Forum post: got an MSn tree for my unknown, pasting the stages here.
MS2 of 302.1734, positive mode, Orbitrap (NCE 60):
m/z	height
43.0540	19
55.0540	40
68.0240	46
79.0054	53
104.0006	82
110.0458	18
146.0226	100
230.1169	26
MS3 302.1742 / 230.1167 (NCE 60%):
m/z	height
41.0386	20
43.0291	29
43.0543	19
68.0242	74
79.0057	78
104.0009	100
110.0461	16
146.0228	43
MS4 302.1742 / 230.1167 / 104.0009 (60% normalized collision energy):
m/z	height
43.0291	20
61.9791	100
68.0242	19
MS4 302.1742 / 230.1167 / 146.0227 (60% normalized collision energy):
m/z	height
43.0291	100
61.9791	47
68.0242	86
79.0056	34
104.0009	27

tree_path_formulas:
C13H25ClN5O+, minus C4H8O gives C9H17ClN5+, minus C6H12 gives C3H5ClN5+
ADDUCT	[M+H]+
FORMULA	C13H24ClN5O
CLASS	Aminotriazines
NAME	2-{[4-chloro-6-(hexylamino)-1,3,5-triazin-2-yl]amino}-2-methyl-1-propanol
SMILES	CCCCCCNc1nc(Cl)nc(NC(C)(C)CO)n1
